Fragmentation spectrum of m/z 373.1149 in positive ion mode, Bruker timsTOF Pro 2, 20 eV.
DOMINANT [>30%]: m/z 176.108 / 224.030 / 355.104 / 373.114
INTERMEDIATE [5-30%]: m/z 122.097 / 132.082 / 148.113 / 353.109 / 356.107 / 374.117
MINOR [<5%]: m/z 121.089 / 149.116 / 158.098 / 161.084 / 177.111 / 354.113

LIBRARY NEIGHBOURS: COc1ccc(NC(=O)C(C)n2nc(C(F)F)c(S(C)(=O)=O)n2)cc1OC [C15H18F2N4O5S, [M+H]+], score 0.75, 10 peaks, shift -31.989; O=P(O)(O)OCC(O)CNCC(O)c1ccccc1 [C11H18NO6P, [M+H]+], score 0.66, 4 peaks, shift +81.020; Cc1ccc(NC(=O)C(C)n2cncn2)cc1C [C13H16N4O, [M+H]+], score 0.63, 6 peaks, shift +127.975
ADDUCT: [M+H]+
NEUTRAL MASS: 372.1068
CANDIDATE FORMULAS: C10H13F5N8O2 (-1.4 ppm), C15H18F2N4O3S (+2.3 ppm), C14H20N4O6S (-7.3 ppm); 132 CHNOPSFCl formulas within 10 ppm
FORMULA: C15H18F2N4O3S
PRECURSOR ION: C15H19F2N4O3S+
FRAGMENTS: 355.104 C15H17F2N4O2S+, 353.109 C15H18FN4O3S+
NEUTRAL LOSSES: H2O (water) to 355.104; FH (hydrogen fluoride) to 353.109
SMILES: Cc1ccc(NC(=O)C(C)n2nc(C(F)F)c(S(C)(=O)=O)n2)c(C)c1
NAME: 2-[4-(difluoromethyl)-5-methanesulfonyl-2H-1,2,3-triazol-2-yl]-N-(2,4-dimethylphenyl)propanamide
